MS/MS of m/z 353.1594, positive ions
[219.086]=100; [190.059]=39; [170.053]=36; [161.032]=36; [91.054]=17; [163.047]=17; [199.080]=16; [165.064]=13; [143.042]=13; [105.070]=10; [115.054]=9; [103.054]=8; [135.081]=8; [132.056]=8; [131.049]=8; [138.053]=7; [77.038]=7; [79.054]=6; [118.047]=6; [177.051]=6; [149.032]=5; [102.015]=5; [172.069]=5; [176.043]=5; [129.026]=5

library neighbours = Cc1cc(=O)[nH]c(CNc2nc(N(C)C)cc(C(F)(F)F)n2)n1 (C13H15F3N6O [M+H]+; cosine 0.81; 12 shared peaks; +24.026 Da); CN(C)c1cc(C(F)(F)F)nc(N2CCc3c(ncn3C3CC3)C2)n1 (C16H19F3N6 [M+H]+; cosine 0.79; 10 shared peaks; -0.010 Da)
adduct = [M+H]+
formula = C17H19F3N4O
fragments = 219.086 C8H10F3N4+, 190.059 C7H7F3N3+, 170.053 C7H6F2N3+, 161.032 C6H4F3N2+, 91.054 C7H7+
diagnostic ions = 91.054 = benzyl/tropylium; 77.038 = phenyl
smiles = COc1ccc2c(c1)CN(c1nc(N(C)C)cc(C(F)(F)F)n1)CC2
instrument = Bruker timsTOF Pro 2
collision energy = 60 eV
ccs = 182.3
